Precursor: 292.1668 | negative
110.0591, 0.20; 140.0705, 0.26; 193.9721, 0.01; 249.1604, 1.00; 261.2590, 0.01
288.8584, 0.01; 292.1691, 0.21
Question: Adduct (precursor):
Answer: [M-H]-
Question: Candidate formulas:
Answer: C15H23N3O3 (+0.5 ppm), C15H26ClF2N (+6.5 ppm), C13H20FN7 (-8.0 ppm), C13H22F3N3O (+8.8 ppm); 14 CHNOPSFCl formulas within 10 ppm
Question: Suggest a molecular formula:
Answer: C15H23N3O3
Question: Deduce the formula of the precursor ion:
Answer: C15H22N3O3-
Question: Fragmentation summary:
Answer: 110.0591 C6H8NO-
Question: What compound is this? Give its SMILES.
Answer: CC(C)n1cc(CNC(=O)CCCC2CC2)c(=O)[nH]c1=O
Question: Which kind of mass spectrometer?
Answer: Bruker timsTOF Pro 2
Question: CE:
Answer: 20 eV
Question: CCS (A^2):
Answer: 183.3
